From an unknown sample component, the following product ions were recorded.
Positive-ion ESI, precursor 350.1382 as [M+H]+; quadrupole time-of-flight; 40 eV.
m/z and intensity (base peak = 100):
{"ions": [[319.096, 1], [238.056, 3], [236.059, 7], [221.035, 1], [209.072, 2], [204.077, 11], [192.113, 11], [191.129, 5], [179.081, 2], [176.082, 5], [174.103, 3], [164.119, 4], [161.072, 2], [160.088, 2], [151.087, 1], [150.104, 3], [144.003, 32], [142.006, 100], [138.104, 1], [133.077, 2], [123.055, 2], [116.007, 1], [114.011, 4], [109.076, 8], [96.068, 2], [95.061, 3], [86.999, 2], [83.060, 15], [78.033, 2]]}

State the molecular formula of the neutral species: C16H20ClN5O2
Annotated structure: CN1C(=O)CCC(NC(=O)c2cc(Cl)cn2C)C1c1nccn1C
